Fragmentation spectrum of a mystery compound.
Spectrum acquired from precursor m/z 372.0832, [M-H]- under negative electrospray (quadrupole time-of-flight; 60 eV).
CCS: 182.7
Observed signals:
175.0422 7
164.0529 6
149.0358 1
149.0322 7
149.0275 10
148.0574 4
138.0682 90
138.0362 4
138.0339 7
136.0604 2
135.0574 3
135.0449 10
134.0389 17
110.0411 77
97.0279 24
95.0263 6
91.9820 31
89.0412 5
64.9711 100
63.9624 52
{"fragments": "149.0275 C5H9O3S-, 91.9820 CH2NO2S-, 64.9711 HO2S-, 63.9624 O2S-", "formula": "C15H17F2N3O4S", "smiles": "Cc1noc(C2CCC(CNS(=O)(=O)Cc3ccc(F)cc3F)O2)n1"}
